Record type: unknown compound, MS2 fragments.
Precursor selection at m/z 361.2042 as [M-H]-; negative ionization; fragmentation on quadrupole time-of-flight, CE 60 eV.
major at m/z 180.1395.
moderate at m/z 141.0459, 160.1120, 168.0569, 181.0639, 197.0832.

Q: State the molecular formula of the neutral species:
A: C22H26N4O
Q: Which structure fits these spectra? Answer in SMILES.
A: N#Cc1cccc(-c2c[nH]c(CNC(=O)C3CCC4CCCCC4C3)n2)c1
